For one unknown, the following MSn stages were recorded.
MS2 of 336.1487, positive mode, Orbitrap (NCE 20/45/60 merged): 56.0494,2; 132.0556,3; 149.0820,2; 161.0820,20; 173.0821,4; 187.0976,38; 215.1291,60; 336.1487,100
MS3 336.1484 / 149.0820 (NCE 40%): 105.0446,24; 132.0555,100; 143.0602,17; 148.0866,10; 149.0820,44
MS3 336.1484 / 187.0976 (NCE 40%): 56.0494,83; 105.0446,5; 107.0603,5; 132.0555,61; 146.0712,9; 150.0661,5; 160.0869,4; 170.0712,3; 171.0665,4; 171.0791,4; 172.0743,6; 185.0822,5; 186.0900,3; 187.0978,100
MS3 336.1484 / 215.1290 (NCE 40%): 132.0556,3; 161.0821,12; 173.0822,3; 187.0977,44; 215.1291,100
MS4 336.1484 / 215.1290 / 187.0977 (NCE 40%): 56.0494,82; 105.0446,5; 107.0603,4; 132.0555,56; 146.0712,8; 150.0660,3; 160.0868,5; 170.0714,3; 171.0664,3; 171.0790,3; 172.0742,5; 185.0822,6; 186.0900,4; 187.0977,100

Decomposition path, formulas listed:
C15H22N5O2S+, minus C8H13NO2S gives C7H9N4+
C15H22N5O2S+, minus C5H11NO2S gives C10H11N4+
C15H22N5O2S+, minus C3H7NO2S gives C12H15N4+, minus C2H4 gives C10H11N4+
{"adduct": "[M+H]+", "formula": "C15H21N5O2S", "smiles": "Cn1ccc2c(N3CCCC(NS(=O)(=O)C4CC4)C3)ncnc21"}
